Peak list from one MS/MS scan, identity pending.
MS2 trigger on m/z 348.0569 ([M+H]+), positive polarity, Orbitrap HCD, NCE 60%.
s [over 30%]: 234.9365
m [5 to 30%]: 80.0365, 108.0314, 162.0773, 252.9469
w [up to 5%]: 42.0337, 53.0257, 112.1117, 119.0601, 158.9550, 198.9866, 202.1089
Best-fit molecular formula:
C12H18IN3O
Name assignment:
1-[(4-iodo-1-methyl-1H-pyrazol-3-yl)carbonyl]-3,5-dimethylpiperidine
Deduced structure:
CC1CC(C)CN(C(=O)c2nn(C)cc2I)C1
